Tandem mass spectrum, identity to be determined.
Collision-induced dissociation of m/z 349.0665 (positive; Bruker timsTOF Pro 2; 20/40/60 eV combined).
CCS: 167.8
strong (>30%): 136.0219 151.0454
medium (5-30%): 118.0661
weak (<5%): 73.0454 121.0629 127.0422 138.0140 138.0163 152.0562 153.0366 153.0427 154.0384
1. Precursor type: [M+H]+
2. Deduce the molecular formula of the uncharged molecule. C16H16N2O3S2
3. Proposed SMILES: CC(=O)Nc1ccc(S(=O)(=O)N2CCSc3ccccc32)cc1
